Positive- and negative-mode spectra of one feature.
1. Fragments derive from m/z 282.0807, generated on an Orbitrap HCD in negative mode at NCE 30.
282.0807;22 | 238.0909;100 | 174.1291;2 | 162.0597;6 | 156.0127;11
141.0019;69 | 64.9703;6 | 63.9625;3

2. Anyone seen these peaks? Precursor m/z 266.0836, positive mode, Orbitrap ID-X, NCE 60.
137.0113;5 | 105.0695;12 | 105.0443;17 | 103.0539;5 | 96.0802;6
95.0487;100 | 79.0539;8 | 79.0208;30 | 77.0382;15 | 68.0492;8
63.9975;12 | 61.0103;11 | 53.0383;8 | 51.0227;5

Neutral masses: 283.0880 from 282.0807 as [M-H]-, 283.0869 from 266.0836 as [M+H-H2O]+.
{"formula": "C13H17NO4S", "fragments": "from the [M-H]- precursor, 238.0909 C12H16NO2S-; 162.0597 C6H12NO2S-; 156.0127 C6H6NO2S-; 141.0019 C6H5O2S-; 64.9703 HO2S-", "smiles": "O=C(O)CC1CCCN(S(=O)(=O)c2ccccc2)C1", "name": "[1-(Phenylsulfonyl)piperidin-3-yl]acetic acid"}
